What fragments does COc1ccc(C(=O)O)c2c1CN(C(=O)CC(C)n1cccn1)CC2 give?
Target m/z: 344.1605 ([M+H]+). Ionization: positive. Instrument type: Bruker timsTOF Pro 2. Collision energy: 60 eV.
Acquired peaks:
strong (>30%): 69.0342 91.0546 95.0608 115.0545 132.0542 147.0735 160.0761 161.0605
medium (5-30%): 145.0653 175.0627 190.0866
CCS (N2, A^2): 183.8
